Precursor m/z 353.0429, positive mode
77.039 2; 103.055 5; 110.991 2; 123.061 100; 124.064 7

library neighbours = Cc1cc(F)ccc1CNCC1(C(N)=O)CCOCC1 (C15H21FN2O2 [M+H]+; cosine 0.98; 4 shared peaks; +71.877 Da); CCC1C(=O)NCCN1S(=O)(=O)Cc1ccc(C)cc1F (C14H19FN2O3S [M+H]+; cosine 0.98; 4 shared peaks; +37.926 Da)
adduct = [M+H]+
neutral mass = 352.0352
candidate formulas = C9H13ClN6O5S (-0.1 ppm), C8H15Cl2FN4O6 (+1.0 ppm), C15H13FN2O3S2 (+1.3 ppm), C15H16ClF3S2 (+6.3 ppm), C8H13F4N4O3PS (-7.3 ppm); 154 CHNOPSFCl formulas within 10 ppm
formula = C15H13FN2O3S2
smiles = Cc1cc(F)ccc1CS(=O)(=O)Cc1noc(-c2ccsc2)n1
instrument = Bruker timsTOF Pro 2
collision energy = 40 eV
ccs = 168.3
